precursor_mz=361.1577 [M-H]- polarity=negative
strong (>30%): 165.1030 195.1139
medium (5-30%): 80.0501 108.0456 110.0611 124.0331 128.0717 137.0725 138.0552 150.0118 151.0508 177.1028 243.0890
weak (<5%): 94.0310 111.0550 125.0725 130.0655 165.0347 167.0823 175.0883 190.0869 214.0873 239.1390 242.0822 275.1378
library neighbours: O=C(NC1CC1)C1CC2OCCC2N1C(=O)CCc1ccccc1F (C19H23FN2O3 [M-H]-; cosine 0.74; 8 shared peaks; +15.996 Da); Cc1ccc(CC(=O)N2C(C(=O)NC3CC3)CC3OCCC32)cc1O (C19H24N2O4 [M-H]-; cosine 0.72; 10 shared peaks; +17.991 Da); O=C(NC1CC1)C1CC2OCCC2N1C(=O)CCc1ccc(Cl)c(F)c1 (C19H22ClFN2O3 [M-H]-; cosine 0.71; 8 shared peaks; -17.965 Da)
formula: C19H23FN2O4
rdbe: 9
smiles: COc1ccc(CC(=O)N2C(C(=O)NC3CC3)CC3OCCC32)c(F)c1
instrument: Bruker timsTOF Pro 2
collision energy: 40 eV
ccs: 188.7
